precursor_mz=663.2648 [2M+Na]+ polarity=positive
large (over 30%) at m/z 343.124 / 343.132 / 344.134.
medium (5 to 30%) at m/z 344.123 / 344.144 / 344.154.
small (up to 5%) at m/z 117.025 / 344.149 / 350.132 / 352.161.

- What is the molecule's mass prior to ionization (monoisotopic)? 320.1372
- Chemical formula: C16H20N2O5
- What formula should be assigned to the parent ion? C32H40N4NaO10+
- Equivalents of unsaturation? 8
- What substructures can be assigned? amide, pyridine, morpholine
- Report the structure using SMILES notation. O=C(c1ccnc(OC2CCOC2)c1)N1CC2COCC(C1)O2
- Instrument: Bruker timsTOF Pro 2
- Energy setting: 40 eV
- Collision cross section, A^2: 248.1
